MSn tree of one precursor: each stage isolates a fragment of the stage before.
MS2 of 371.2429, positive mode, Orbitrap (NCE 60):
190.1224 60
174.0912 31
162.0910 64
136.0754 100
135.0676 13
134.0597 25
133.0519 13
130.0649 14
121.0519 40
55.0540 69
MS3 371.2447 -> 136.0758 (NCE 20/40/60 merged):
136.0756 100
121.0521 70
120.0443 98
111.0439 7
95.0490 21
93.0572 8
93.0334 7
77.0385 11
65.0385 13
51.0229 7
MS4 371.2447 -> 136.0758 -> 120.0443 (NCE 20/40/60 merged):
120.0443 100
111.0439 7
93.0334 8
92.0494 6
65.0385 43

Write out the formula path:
C21H31N4O2+ -(C13H21N3O)-> C8H10NO+ -(CH4)-> C7H6NO+
Question: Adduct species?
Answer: [M+H]+
Question: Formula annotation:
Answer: C21H30N4O2
Question: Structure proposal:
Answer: COc1ccccc1N1CCC(NC2CC(Cn3cccn3)CC2O)CC1
Question: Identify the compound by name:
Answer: rac-(1R,2R)-2-{[1-(2-methoxyphenyl)piperidin-4-yl]amino}-4-[(1H-pyrazol-1-yl)methyl]cyclopentan-1-ol
